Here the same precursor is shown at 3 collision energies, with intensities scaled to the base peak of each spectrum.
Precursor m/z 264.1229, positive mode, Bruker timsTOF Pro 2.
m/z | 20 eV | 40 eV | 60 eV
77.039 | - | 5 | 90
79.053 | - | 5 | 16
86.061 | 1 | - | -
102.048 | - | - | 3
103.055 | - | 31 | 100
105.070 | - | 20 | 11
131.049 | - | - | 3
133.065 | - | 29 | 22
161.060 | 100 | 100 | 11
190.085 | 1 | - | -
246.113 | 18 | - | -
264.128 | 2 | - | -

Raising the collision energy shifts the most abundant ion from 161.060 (C10H9O2+) to 103.055 (C8H7+).
Question: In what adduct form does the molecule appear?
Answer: [M+H]+
Question: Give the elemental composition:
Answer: C14H17NO4
Question: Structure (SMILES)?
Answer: CC(CNC(=O)c1ccc2c(c1)CCOC2)C(=O)O
